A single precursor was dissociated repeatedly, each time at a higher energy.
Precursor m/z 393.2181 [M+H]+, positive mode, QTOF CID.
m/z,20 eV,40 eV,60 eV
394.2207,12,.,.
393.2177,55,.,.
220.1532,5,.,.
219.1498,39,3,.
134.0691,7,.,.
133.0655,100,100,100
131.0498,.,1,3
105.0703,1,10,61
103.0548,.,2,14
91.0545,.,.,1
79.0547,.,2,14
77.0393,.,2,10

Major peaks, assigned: 219.1498 C13H19N2O+; 133.0655 C9H9O+; 105.0703 C8H9+; 103.0548 C8H7+; 79.0547 C6H7+; 77.0393 C6H5+. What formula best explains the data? C24H28N2O3. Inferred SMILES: CCc1ccc(C(=O)N2CCN(C(=O)CC3CCOc4ccccc43)CC2)cc1. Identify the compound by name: 2-(3,4-dihydro-2H-1-benzopyran-4-yl)-1-[4-(4-ethylbenzoyl)piperazin-1-yl]ethan-1-one.
